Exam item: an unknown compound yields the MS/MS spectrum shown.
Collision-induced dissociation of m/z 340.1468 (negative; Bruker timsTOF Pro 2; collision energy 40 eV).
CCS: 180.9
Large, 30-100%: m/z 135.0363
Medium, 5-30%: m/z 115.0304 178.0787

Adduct [M-H]- -> M = 340.1468 + 1.0073 = 341.1541 Da
Accurate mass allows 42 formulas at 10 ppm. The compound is C19H20FN3O2 (+0.4 ppm, 11 rings plus double bonds).
Candidate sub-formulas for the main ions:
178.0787 C9H9FN3-, loss of C10H10O2
135.0363 C7H4FN2-, loss of C12H15NO2
115.0304 C7H3N2-, loss of C12H16FNO2
Fragment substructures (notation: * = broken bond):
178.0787 *NCCNc1cccc(F)c1C#N
135.0363 *Nc1cccc(F)c1C#N
115.0304 *Nc1cccc(*)c1C#N
Which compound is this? 2-(benzyloxy)-N-{2-[(2-cyano-3-fluorophenyl)amino]ethyl}propanamide, C19H20FN3O2, SMILES C(C)(OCc1ccccc1)C(=O)NCCNc1cccc(F)c1C#N.
